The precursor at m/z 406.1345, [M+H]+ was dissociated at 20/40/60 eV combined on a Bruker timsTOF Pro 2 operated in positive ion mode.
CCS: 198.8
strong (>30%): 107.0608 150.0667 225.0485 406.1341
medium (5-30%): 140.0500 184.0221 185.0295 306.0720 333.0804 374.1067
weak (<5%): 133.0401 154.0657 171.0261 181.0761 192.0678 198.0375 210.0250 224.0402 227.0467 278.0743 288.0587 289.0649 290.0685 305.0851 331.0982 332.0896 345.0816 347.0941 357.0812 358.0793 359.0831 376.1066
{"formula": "C21H19N5O2S", "groups": "methoxy; benzene ring; thiophene; pyrimidine", "smiles": "n1c(COC)nc(N2Cc3nc(C)nc(O)c3C2)c2c(-c3ccccc3)csc12", "name": "6-[2-(methoxymethyl)-5-phenylthieno[2,3-d]pyrimidin-4-yl]-2-methyl-5H,6H,7H-pyrrolo[3,4-d]pyrimidin-4-ol"}
